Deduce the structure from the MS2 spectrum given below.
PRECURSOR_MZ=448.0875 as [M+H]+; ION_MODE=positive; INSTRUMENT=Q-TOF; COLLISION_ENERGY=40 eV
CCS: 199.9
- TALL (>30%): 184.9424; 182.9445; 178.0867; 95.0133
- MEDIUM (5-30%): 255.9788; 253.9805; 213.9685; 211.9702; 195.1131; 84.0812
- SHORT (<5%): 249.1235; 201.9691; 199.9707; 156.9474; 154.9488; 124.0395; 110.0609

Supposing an [M+H]+ ion, M works out to 448.0875 - 1.0073 = 447.0802 Da.
Allowing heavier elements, C20H22BrN3O4 fits at +1.9 ppm (RDBE 11).
Given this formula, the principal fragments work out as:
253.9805 C10H9BrNO2+, loss of C10H14N2O2
211.9702 C8H7BrNO+, loss of C12H16N2O3
195.1131 C10H15N2O2+, loss of C10H8BrNO2
182.9445 C7H4BrO+, loss of C13H19N3O3
178.0867 C10H12NO2+, loss of C10H11BrN2O2
124.0395 C6H6NO2+, loss of C14H17BrN2O2
95.0133 C5H3O2+, loss of C15H20BrN3O2
84.0812 C5H10N+, loss of C15H13BrN2O4; tetrahydropyridinium (piperidine type)
Substructure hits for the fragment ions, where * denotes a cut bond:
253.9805 *C(=O)CCNC(=O)c1ccc(Br)cc1
211.9702 *CNC(=O)c1ccc(Br)cc1
195.1131 *NC1CCN(C(=O)c2ccoc2)CC1
182.9445 *C(=O)c1ccc(Br)cc1
The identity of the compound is C(CC(=O)NC1CCN(C(=O)c2ccoc2)CC1)NC(=O)c1ccc(Br)cc1, formula C20H22BrN3O4.
